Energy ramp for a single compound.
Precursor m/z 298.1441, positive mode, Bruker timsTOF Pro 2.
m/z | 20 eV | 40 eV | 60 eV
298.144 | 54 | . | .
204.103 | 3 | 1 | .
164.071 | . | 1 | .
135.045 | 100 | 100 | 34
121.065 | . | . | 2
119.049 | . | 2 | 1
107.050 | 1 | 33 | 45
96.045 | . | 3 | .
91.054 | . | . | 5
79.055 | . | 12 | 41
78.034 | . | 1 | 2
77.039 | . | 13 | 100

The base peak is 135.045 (C8H7O2+) when the collision energy is low and 77.039 (C6H5+) when it is high.
1. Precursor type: [M+H]+
2. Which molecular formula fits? C18H19NO3
3. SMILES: c1(OC2CCN(C(=O)c3ccc(C)c(O)c3)C2)ccccc1
